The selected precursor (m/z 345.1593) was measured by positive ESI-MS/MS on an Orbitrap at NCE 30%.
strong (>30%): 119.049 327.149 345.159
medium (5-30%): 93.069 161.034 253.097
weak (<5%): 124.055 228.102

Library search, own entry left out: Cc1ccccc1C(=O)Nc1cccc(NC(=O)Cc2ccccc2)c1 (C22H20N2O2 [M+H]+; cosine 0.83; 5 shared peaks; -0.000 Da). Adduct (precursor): [M+H]+. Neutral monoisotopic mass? 344.1525. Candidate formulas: C14H30ClFN2S2 (-0.8 ppm), C17H21ClN6 (+1.2 ppm), C22H20N2O2 (-1.3 ppm), C13H26ClFN2O5 (+1.7 ppm), C15H17FN8O (+3.2 ppm); 32 CHNOPSFCl formulas within 5 ppm. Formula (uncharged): C22H20N2O2. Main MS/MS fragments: 327.149 C22H19N2O+, 253.097 C15H13N2O2+, 161.034 C8H5N2O2+, 119.049 C8H7O+, 93.069 C7H9+. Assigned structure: c1cc(C(=O)Nc2cccc(NC(=O)c3ccc(C)cc3)c2)ccc1C.
